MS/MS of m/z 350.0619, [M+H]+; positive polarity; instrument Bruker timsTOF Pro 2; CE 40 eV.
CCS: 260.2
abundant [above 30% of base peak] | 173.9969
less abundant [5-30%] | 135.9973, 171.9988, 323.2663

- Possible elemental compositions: C9H16N7O2PS2 (+0.5 ppm), C17H16ClNO3S (+2.0 ppm), C13H16ClNO8 (-5.2 ppm), C9H15Cl2F2N5O3 (+7.5 ppm), C12H14ClF2N5OS (-8.4 ppm); 106 CHNOPSFCl formulas within 10 ppm
- Which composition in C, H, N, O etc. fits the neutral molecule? C17H16ClNO3S
- Name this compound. 4-(3-{2-chloro-4H,5H,6H,7H-thieno[3,2-c]pyridin-5-yl}-3-oxopropyl)benzoic acid
- Which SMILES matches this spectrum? O=C(O)c1ccc(CCC(=O)N2CCc3sc(Cl)cc3C2)cc1
